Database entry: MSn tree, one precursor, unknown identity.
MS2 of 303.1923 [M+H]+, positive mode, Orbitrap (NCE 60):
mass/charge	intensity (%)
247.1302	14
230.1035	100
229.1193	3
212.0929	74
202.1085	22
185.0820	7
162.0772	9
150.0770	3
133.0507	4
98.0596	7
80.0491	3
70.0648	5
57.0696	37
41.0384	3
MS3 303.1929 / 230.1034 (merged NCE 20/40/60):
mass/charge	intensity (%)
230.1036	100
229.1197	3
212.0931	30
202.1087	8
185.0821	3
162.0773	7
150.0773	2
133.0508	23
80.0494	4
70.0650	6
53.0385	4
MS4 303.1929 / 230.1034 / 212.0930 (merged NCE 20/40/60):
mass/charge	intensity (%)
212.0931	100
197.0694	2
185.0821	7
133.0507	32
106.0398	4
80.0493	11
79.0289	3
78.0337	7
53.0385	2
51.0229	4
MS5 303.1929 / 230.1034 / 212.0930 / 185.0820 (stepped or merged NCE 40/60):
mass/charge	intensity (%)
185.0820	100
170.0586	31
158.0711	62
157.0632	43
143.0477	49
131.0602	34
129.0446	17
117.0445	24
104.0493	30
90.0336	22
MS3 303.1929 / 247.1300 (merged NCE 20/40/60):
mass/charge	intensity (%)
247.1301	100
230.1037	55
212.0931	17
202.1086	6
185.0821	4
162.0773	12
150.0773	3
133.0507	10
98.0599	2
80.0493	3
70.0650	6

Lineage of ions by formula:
C15H23N6O+, minus C4H11N gives C11H12N5O+, minus H2O gives C11H10N5+, minus CHN gives C10H9N4+
C15H23N6O+, minus C4H8 gives C11H15N6O+
From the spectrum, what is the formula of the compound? C15H22N6O
2D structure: Cn1ncc2c(N3CCC(C(=O)NC(C)(C)C)C3)ncnc21
